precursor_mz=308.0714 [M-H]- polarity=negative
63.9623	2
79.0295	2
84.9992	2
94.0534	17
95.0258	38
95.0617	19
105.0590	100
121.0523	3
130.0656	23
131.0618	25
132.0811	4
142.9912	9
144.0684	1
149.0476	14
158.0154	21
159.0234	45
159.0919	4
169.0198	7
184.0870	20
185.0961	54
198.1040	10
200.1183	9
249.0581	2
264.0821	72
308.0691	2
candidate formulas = C13H15N3O4S (+1.1 ppm), C8H18F3N3O2S2 (-1.9 ppm), C14H8FN7O (+4.0 ppm), C11H14F3N3O2S (+9.0 ppm); 57 CHNOPSFCl formulas within 10 ppm
formula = C13H15N3O4S
fragments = 264.0821 C12H14N3O2S-, 159.0234 C5H7N2O2S-, 158.0154 C5H6N2O2S-, 105.0590 C7H7N-, 95.0617 C5H7N2-
smiles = Cc1cc(NS(=O)(=O)c2cn(C)c(C)n2)ccc1C(=O)O
instrument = Bruker timsTOF Pro 2
collision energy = 40 eV
ccs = 164.5
